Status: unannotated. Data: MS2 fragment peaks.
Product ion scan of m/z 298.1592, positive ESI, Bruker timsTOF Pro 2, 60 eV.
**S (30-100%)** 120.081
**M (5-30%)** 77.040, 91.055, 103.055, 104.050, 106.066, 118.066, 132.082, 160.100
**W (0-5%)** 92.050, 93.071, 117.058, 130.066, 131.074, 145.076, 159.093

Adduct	[M+H]+
Formula	C14H23N3O2S
Smiles	CC(CNS(C)(=O)=O)N1CCN(c2ccccc2)CC1
